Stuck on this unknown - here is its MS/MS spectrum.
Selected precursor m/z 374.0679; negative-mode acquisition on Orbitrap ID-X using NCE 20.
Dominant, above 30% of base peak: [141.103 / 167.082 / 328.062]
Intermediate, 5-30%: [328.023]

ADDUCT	[M+HCOO]-
FORMULA	C14H17Cl2N3O2
SMILES	O=C(NNC(=O)C1CCCCC1)Nc1ccc(Cl)c(Cl)c1
